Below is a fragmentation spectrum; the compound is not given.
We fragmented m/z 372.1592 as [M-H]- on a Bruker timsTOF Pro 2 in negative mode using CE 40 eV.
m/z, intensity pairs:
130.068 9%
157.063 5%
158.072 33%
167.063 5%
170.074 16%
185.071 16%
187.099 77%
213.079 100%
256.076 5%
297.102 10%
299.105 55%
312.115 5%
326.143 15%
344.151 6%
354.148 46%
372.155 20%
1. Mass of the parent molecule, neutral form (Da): 373.1651
2. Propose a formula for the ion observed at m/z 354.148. C20H16N7-
3. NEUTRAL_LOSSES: H2O (water) to 354.148
4. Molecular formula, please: C20H19N7O
5. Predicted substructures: amide; benzene ring
6. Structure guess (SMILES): CCc1n[nH]c(-c2ccccc2NC(=O)c2ccc(-c3nnc(C)[nH]3)cc2)n1
